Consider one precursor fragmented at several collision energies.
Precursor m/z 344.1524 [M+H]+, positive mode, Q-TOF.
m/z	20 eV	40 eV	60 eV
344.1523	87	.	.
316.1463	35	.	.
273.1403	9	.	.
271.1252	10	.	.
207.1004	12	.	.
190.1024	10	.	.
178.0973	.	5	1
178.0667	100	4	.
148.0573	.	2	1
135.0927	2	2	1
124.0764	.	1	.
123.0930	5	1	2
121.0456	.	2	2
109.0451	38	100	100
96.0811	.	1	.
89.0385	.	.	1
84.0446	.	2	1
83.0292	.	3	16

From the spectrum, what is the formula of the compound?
C17H18FN5O2
Which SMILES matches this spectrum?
O=C1NCC2C1CCCN2C(=O)c1cn(Cc2cccc(F)c2)nn1
